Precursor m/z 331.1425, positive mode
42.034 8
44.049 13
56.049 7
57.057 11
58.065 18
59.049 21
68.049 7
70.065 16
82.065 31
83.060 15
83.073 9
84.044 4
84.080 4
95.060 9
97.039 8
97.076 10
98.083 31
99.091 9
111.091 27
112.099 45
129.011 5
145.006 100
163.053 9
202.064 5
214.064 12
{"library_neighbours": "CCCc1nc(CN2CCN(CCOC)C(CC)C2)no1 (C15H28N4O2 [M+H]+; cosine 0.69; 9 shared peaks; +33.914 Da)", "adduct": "[M+H]+", "formula": "C13H22N4O4S", "fragments": "145.006 C4H5N2O2S+, 112.099 C6H12N2+, 111.091 C6H11N2+, 98.083 C5H10N2+, 82.065 C5H8N+, 70.065 C4H8N+, 59.049 C3H7O+, 58.065 C3H8N+", "smiles": "CCOCC(=O)N1CCCN(S(=O)(=O)c2cnn(C)c2)CC1", "instrument": "Orbitrap ID-X", "collision_energy": "NCE 60%"}
